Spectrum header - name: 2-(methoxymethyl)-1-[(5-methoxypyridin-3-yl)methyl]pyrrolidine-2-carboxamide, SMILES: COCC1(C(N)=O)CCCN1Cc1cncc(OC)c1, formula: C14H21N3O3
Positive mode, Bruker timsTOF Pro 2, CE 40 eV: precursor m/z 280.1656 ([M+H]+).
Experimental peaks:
S (over 30%): m/z 122.061,124.077
M (5 to 30%): m/z 80.050,92.050,109.053,114.092,235.144
W (up to 5%): m/z 110.060
Ion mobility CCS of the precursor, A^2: 165.0
